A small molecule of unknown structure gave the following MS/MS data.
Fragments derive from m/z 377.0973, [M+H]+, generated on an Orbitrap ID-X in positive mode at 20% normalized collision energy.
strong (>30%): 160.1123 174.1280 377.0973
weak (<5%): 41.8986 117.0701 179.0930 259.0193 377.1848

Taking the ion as [M+H]+, the neutral mass is 377.0973 - 1.0073 = 376.0900 Da.
The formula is C17H21BrN4O (+0.4 ppm, RDBE 9).
MS2 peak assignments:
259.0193 C8H12BrN4O+, loss of C9H10
174.1280 C12H16N+, loss of C5H6BrN3O
160.1123 C11H14N+, loss of C6H8BrN3O
Candidate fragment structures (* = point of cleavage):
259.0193 *C(CN(*)C)Nc1cnn(C)c(=O)c1Br
174.1280 *C1CC(c2ccccc2)CN(C)C1
These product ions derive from CN1CC(Nc2cnn(C)c(=O)c2Br)CC(c2ccccc2)C1, molecular formula C17H21BrN4O.
